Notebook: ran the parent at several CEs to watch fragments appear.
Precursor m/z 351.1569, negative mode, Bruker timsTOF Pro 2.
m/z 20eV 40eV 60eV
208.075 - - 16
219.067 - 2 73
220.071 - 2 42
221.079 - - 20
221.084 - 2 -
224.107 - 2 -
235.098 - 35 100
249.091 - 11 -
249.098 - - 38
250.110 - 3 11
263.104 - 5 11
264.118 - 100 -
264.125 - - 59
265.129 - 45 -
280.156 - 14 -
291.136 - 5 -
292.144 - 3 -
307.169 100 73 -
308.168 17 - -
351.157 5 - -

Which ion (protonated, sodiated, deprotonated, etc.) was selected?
[M-H]-
Which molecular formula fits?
C18H20N6O2
Structure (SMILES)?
CC(C)n1ncc2c(C(=O)O)cc(C=Cc3cnc(N(C)C)nc3)nc21
